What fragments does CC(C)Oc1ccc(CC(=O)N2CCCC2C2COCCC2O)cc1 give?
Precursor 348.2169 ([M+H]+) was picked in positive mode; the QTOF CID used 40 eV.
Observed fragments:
less abundant, 5 to 30%: 70.067,124.113,136.112,149.097,172.134,348.217
abundant, over 30%: 107.050,154.123
Ion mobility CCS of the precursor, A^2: 189.2
